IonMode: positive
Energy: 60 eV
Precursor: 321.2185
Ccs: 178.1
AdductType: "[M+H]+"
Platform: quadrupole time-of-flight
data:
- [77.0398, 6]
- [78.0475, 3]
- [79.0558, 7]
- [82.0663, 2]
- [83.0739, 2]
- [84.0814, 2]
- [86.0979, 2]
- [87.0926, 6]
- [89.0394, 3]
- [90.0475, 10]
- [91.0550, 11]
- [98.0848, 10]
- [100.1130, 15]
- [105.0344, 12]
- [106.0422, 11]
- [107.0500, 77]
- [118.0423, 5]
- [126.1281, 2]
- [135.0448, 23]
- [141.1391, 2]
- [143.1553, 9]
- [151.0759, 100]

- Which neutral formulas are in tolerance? C18H28N2O3 (+3.8 ppm), C16H30F2N2S (+4.5 ppm), C18H28F4 (-4.7 ppm), C12H29N6O2P (+7.1 ppm), C11H25FN8O2 (+8.7 ppm); 16 CHNOPSFCl formulas within 10 ppm
- Predicted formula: C18H28N2O3
- Any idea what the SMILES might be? COc1ccc(CC(=O)N2CCN(C)CC2C(C)C)cc1OC
